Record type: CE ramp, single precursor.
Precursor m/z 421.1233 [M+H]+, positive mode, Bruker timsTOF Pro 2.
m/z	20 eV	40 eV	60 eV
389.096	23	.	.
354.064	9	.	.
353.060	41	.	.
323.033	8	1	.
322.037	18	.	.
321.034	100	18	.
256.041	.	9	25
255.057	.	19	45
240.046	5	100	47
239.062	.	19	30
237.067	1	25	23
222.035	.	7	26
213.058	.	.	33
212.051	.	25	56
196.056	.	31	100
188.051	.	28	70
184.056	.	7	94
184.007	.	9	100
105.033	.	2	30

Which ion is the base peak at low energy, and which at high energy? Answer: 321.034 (C14H10FN2O4S+) and 196.056 (C13H7FN+), respectively.
fragments	389.096 C19H18FN2O4S+; 353.060 C15H14FN2O5S+; 321.034 C14H10FN2O4S+; 256.041 C14H7FNO3+; 240.046 C14H7FNO2+; 222.035 C14H5FNO+; 212.051 C13H7FNO+; 196.056 C13H7FN+
formula	C20H21FN2O5S
smiles	COC(=O)c1cc(NC(=O)c2cccc(S(=O)(=O)NC3CCCC3)c2)ccc1F
name	methyl 5-[3-(cyclopentylsulfamoyl)benzamido]-2-fluorobenzoate
